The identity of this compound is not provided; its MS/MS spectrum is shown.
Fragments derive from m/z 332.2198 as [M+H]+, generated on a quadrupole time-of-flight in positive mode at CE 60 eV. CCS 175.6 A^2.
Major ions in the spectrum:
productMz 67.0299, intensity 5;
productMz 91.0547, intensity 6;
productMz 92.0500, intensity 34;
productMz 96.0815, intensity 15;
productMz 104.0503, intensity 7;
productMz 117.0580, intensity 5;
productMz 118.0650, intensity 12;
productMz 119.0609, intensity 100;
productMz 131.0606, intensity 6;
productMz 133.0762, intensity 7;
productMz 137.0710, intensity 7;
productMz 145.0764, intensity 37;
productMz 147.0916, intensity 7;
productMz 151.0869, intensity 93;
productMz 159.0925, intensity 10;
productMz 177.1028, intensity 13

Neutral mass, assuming [M+H]+: 332.2198 - 1.0073 = 331.2125 Da.
Within 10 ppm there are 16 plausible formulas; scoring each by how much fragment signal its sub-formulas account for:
C16H25N7O +1.4 ppm, 100%
C13H26FN7O2 -2.0 ppm, 47%
C14H30N5O2P -3.6 ppm, 46%
Most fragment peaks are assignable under C16H25N7O, so it is kept (+1.4 ppm, RDBE 8).
Major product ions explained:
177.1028 C10H13N2O+, loss of C6H13N5
159.0925 C10H11N2+, loss of C6H15N5O
151.0869 C8H11N2O+, loss of C8H15N5
145.0764 C9H9N2+, loss of C7H17N5O
137.0710 C7H9N2O+, loss of C9H17N5
133.0762 C8H9N2+, loss of C8H17N5O
119.0609 C7H7N2+, loss of C9H19N5O
118.0650 C8H8N+, loss of C8H18N6O
96.0815 C6H10N+, loss of C10H16N6O
Record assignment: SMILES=COCc1nccc(C2CCCN(Cc3nnnn3CCC)C2)n1; formula=C16H25N7O
